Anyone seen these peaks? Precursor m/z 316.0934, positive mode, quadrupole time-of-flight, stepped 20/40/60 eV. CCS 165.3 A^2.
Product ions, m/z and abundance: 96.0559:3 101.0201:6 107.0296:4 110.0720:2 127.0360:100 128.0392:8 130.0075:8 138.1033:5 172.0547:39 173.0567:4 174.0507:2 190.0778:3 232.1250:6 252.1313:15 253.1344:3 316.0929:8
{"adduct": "[M+H]+", "formula": "C13H15F2N3O2S", "smiles": "CC(C)c1cc(NS(=O)(=O)Cc2ccc(F)cc2F)[nH]n1"}
